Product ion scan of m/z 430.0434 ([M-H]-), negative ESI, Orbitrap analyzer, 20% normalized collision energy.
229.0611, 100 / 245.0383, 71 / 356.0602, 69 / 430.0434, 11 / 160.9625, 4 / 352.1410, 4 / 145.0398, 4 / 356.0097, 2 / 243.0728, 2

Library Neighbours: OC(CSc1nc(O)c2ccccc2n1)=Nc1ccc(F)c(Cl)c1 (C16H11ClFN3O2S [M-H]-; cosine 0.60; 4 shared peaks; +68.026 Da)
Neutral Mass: 431.0507
Candidate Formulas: C20H15ClFN3O3S (0.0 ppm), C13H23ClN3O5PS2 (+0.3 ppm), C14H18F4N3O2PS2 (-1.7 ppm); 151 CHNOPSFCl formulas within 5 ppm
Formula: C20H15ClFN3O3S
Smiles: o1c2ccccc2c2nc(SCC(=O)Nc3ccc(F)c(Cl)c3)n(CC)c(=O)c12
